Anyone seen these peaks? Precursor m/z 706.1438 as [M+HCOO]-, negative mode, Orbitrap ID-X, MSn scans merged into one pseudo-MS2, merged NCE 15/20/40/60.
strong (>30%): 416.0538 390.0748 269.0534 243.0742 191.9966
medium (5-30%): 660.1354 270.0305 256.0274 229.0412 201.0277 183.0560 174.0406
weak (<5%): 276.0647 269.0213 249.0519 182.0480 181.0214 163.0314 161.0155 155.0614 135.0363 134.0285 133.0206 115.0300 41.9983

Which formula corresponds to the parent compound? C32H23ClF3N7O4. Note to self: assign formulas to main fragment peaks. 660.1354 C32H22ClF3N7O4-; 191.9966 C8H3ClN3O-; 183.0560 C11H7N2O-; 41.9983 CNO-. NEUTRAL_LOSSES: CH2O2 (formic acid from the adduct) to 660.1354. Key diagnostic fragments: 41.9983 = cyanate. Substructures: amide; urea; benzene ring; pyridine; trifluoromethyl; aryl chloride. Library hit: EGFR-IN-8. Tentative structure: O=C(Nc1cccc(-c2nc(-c3ccc(NC(=O)c4cccnc4)cc3Cl)no2)c1)Nc1ccc(NC(=O)C2CC2)c(C(F)(F)F)c1.
